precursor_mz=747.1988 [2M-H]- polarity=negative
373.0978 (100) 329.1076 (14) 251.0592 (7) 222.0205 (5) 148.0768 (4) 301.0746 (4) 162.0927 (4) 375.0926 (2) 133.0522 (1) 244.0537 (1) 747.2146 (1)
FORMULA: C19H19ClN2O4
RDBE: 11
SMILES: CCN(CC(=O)NCc1ccc(Cl)cc1)C(=O)c1ccc(C(=O)O)cc1
NAME: 4-[({[(4-chlorophenyl)methyl]carbamoyl}methyl)(ethyl)carbamoyl]benzoic acid
INSTRUMENT: Bruker timsTOF Pro 2
COLLISION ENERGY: stepped 20/40/60 eV
CCS: 268.8
